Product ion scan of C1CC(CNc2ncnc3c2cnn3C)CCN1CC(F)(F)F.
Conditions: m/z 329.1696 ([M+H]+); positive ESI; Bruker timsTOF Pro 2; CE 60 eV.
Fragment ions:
110.022   778 = C3H3F3N+ / 112.038   486 = C3H5F3N+ / 126.054   999 = C4H7F3N+ / 133.052   542 = C6H5N4+ / 138.053   336 = C5H7F3N+ / 152.069   388 = C6H9F3N+ / 162.078   348 = C7H8N5+ / 180.101   875 = C8H13F3N+
Ion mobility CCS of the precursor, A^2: 168.2
